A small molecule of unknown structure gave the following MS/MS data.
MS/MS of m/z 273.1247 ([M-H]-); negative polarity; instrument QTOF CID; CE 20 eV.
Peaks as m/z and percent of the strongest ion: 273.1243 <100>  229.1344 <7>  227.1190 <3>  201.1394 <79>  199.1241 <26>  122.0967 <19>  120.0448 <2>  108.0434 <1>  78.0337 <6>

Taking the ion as [M-H]-, the neutral mass is 273.1247 + 1.0073 = 274.1320 Da.
There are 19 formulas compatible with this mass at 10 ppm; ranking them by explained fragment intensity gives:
C15H18N2O3 +0.9 ppm, 81%
C13H20F2N2S +1.6 ppm, 55%
C9H19N6O2P +4.6 ppm, 19%
The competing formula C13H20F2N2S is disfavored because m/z 229.1344, explained by C15H18N2O3 as C14H17N2O-, is not a subformula ion of it.
C15H18N2O3 is favoured by the fragmentation data (+0.9 ppm; RDBE 8).
Explained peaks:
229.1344 C14H17N2O-, loss of carbon dioxide (CO2)
201.1394 C13H17N2-, loss of C2O3
199.1241 C13H15N2-, loss of C2H2O3
122.0967 C8H12N-, loss of C7H5NO3
78.0337 C5H4N-, loss of C10H13NO3
Interpreted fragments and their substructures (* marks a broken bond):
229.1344 *C1CC2CCCCC2N1C(=O)c1ccccn1
122.0967 *C1CC2CCCCC2N1*
78.0337 *c1ccccn1
The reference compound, O=C(O)C1CC2CCCCC2N1C(=O)c1ccccn1, has the formula C15H18N2O3.
